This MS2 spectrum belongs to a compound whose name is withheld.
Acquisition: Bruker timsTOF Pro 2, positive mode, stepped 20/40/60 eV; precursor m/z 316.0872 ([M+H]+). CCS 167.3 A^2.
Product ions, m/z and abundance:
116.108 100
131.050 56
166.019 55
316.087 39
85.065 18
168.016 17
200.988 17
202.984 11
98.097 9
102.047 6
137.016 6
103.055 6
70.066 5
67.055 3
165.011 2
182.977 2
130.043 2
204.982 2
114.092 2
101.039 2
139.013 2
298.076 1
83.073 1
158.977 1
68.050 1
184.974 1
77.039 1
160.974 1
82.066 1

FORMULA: C15H19Cl2NO2
SMILES: OC1Cc2c(Cl)cc(Cl)cc2C1N(C)CC1CCCO1
